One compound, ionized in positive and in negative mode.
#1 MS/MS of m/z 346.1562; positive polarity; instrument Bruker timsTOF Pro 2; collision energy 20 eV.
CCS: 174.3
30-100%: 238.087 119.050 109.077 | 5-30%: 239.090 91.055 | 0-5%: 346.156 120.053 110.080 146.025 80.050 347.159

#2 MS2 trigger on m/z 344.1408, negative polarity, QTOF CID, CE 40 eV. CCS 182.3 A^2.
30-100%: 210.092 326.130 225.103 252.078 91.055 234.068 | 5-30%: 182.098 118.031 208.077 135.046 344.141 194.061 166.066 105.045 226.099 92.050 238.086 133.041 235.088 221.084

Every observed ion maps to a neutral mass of 345.1489 from 346.1562 as [M+H]+, 345.1481 from 344.1408 as [M-H]-.
formula	C21H19N3O2
fragments	from the [M+H]+ precursor, 238.087 C15H12NO2+, 119.050 C8H7O+, 109.077 C6H9N2+, 91.055 C7H7+
smiles	Cc1ccccc1C(=O)Nc1ccccc1C(=O)NCc1cccnc1
